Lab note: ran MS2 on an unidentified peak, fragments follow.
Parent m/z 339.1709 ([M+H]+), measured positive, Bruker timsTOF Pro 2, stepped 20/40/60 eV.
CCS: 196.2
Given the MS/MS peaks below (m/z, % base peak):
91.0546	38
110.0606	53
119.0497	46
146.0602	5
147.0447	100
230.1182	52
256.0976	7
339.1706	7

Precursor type [M+H]+; M(neutral) = 339.1709 - 1.0073 = 338.1636 Da.
Considering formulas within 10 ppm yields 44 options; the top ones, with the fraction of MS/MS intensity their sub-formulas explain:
C13H22N8OS -0.3 ppm, 100%
C20H22N2O3 +1.7 ppm, 100%
C15H23ClN6O +4.2 ppm, 100%
C14H23N6O2P +4.8 ppm, 100%
Parsimony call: C20H22N2O3 (+1.7 ppm, RDBE 11) beats C13H22N8OS, which covers the fragments equally but needs more heteroatom kinds.
How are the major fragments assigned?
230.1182 C14H16NO2+, loss of C6H7NO
147.0447 C9H7O2+, loss of C11H16N2O
146.0602 C9H8NO+, loss of C11H15NO2
119.0497 C8H7O+, loss of C12H16N2O2
110.0606 C6H8NO+, loss of C14H15NO2
91.0546 C7H7+, loss of C13H16N2O3; benzyl/tropylium
Candidate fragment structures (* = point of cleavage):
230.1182 *C1CCN(C(=O)c2ccc3c(c2)COC3)CC1
147.0447 *C(=O)c1ccc2c(c1)COC2
119.0497 *c1ccc2c(c1)COC2
110.0606 *Oc1ccncc1C
Identity: 4-{[1-(1,3-dihydro-2-benzofuran-5-carbonyl)piperidin-4-yl]oxy}-3-methylpyridine, C20H22N2O3, structure Cc1cnccc1OC1CCN(C(=O)c2ccc3c(c2)COC3)CC1.
